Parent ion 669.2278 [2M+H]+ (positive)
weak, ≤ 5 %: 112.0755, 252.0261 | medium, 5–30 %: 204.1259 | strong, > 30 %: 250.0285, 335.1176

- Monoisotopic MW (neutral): 334.1100
- From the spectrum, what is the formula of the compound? C15H18N4O3S
- Suggested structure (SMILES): O=C(c1cccc(NS(=O)(=O)c2cn[nH]c2)c1)N1CCCCC1
- MS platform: Bruker timsTOF Pro 2
- CE: 60 eV
- Collision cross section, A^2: 243.7
